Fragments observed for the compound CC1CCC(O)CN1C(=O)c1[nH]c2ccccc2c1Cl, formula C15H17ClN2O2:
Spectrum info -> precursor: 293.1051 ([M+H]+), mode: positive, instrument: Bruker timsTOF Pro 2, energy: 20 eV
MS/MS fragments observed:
81.0701: 2% [C6H9+], 98.0966: 54% [C6H12N+], 116.1073: 100% [C6H14NO+], 142.0866: 8% [C7H12NO2+], 178.0060: 33% [C9H5ClNO+], 275.0952: 12% [C15H16ClN2O+], 293.1058: 62% [C15H18ClN2O2+]
